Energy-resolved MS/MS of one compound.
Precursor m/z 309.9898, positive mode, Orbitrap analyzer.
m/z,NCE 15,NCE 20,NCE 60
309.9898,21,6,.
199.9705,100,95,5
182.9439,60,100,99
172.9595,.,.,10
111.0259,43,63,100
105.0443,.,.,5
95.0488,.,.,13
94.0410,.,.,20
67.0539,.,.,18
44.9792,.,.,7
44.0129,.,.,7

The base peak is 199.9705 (C7H7BrNO+) when the collision energy is low and 111.0259 (C6H7S+) when it is high.
- Ion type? [M+H]+
- Assign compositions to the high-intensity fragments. 199.9705 C7H7BrNO+; 182.9439 C7H4BrO+; 111.0259 C6H7S+
- What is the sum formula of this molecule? C13H12BrNOS
- Please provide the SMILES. c1ccc(CCNC(=O)c2ccccc2Br)s1
